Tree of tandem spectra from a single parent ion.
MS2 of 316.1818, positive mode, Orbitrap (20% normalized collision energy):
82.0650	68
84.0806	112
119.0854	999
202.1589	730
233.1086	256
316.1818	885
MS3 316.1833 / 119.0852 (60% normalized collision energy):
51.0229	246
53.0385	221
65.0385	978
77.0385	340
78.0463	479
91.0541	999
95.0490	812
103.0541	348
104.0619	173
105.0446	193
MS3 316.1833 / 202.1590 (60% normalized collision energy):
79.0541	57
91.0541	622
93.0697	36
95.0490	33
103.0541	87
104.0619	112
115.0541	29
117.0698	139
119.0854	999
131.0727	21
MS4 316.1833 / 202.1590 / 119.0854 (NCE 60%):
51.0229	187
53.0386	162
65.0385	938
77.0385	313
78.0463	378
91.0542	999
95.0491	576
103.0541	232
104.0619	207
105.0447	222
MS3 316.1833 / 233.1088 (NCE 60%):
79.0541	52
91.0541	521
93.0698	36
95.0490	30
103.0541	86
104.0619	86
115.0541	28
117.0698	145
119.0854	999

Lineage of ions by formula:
C18H23FN3O+, minus C9H12FN3O gives C9H11+
C18H23FN3O+, minus C4H3FN2O gives C14H20N+, minus C5H9N gives C9H11+
adduct	[M+H]+
formula	C18H22FN3O
smiles	Cc1ccc(C)c(CN2CCC(Oc3ncc(F)cn3)CC2)c1
